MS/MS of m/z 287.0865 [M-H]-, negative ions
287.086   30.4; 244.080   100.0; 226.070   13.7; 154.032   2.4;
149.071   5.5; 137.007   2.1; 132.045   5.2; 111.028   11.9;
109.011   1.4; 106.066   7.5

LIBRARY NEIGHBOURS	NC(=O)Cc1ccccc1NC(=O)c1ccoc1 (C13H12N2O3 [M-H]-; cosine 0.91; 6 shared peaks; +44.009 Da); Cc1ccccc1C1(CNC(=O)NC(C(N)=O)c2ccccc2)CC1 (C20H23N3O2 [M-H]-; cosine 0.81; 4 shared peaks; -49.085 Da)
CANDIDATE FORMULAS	C13H10F2N6 (+1.0 ppm), C15H16N2O2S (+1.8 ppm), C11H16N2O7 (-6.9 ppm), C9H21ClN2O4S (+9.4 ppm); 43 CHNOPSFCl formulas within 10 ppm
FORMULA	C15H16N2O2S
SMILES	NC(=O)Cc1ccccc1NC(=O)CCc1ccsc1
INSTRUMENT	Bruker timsTOF Pro 2
COLLISION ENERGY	20 eV
CCS	169.3
